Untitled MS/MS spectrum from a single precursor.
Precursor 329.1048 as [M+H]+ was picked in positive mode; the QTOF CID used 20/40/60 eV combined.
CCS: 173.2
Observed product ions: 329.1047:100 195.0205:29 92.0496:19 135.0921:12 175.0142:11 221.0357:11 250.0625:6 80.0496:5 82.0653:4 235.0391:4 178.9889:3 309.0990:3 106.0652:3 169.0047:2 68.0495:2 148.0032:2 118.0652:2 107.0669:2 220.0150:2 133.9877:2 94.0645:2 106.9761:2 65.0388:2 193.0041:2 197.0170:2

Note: [M+H]+ assumed; M = 329.1048 - 1.0073 = 328.0975 Da.
71 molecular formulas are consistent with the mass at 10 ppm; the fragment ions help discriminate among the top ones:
C14H15F3N4S +1.7 ppm, 97%
C11H16F4N4OS -1.7 ppm, 97%
C12H17F4N2O2P +3.5 ppm, 93%
C11H14ClFN8O +3.7 ppm, 95%
C10H14FN8O2P +4.2 ppm, 92%
Fragment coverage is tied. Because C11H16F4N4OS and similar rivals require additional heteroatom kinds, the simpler C14H15F3N4S is chosen (+1.7 ppm; RDBE 8).
Fragment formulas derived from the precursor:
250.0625 C9H11F3N3S+, loss of C5H5N
221.0357 C8H8F3N2S+, loss of C6H8N2
195.0205 C6H6F3N2S+, loss of C8H10N2
175.0142 C6H5F2N2S+, loss of C8H11FN2
135.0921 C8H11N2+, loss of C6H5F3N2S
92.0496 C6H6N+, loss of C8H10F3N3S
80.0496 C5H6N+, loss of C9H10F3N3S
Pieces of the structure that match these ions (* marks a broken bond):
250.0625 *CN1CCN(c2nc(C(F)(F)F)cs2)CC1
221.0357 *CCN(CC*)c1nc(C(F)(F)F)cs1
92.0496 *Cc1ccccn1
80.0496 *c1ccccn1
Formula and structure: C14H15F3N4S; FC(F)(F)c1csc(N2CCN(Cc3ccccn3)CC2)n1
